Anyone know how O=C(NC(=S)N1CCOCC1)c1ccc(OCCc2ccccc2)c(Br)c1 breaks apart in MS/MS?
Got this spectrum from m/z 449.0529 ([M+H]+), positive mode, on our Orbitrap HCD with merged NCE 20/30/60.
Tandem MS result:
abundant: 303.0015 [C15H12BrO2+]; 130.0318 [C5H8NOS+]; 105.0695 [C8H9+] | less abundant: 198.9388 [C7H4BrO2+]; 88.0753 [C4H10NO+]; 86.0055 [C3H4NS+] | low abundance: 449.0520 [C20H22BrN2O3S+]; 103.0539 [C8H7+]; 79.0539 [C6H7+]
